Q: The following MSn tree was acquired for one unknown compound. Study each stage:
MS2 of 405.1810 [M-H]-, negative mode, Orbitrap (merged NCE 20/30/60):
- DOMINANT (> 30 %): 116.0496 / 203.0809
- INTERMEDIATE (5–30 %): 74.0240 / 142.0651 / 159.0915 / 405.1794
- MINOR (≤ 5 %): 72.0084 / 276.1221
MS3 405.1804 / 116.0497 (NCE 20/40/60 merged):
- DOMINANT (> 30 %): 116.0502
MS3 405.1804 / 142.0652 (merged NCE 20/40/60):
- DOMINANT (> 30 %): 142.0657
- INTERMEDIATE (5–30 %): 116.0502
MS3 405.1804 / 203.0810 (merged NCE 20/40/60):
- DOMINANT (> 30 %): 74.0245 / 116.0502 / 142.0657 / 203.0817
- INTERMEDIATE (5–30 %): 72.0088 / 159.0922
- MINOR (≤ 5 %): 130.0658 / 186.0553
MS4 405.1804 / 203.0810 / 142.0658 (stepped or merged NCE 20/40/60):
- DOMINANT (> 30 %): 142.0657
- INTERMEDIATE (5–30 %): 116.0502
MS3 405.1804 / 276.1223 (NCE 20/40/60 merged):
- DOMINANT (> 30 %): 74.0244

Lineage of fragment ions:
C24H25N2O4-, minus C16H19NO4 gives C8H6N-
C24H25N2O4-, minus C14H17NO4 gives C10H8N-
C24H25N2O4-, minus C13H14O2 gives C11H11N2O2-, minus CH3NO2 gives C10H8N-
C24H25N2O4-, minus C9H7N gives C15H18NO4-
1. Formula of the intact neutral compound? C24H26N2O4
2. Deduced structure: CC1(C)CCc2cc(CC(=O)NC(Cc3c[nH]c4ccccc34)C(=O)O)ccc2O1
